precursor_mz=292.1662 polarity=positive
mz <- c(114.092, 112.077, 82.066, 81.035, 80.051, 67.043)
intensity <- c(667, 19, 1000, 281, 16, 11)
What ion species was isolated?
[M+H]+
What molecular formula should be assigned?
C15H21N3O3
What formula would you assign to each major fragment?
114.092 C6H12NO+, 82.066 C5H8N+, 81.035 C5H5O+
Q: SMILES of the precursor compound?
COC1CC(C(=O)N(CCC#N)Cc2ccco2)N(C)C1
Instrument:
Bruker timsTOF Pro 2
Which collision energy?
40 eV
Collision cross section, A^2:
164.3
